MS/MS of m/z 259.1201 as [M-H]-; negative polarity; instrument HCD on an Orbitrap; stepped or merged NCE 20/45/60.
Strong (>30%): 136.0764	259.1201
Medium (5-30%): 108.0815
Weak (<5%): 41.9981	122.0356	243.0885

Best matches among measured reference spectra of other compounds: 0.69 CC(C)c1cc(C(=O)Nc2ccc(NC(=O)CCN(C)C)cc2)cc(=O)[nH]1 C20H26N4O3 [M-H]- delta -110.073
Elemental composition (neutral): C13H16N4O2
Which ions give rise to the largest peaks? 136.0764 C8H10NO-, 108.0815 C7H10N-
Can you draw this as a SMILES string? C(C)(C)c1cc(C(=O)Nc2ccnn2C)cc(=O)[nH]1
